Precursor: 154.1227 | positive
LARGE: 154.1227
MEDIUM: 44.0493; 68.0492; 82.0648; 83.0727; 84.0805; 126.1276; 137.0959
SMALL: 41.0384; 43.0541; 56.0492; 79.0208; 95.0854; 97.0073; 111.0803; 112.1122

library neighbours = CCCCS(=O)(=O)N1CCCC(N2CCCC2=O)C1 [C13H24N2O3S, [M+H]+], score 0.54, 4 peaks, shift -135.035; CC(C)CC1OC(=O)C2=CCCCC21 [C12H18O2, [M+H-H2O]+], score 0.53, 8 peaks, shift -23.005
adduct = [M+H-H2O]+
formula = C9H17NO2
neutral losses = CO (carbon monoxide) to 126.1276
diagnostic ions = 84.0805 = tetrahydropyridinium (piperidine type)
name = 2-methyl-2-(piperidin-3-yl)propanoic acid
smiles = CC(C)(C(=O)O)C1CCCNC1
instrument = Orbitrap ID-X
collision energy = NCE 20/30/60 merged
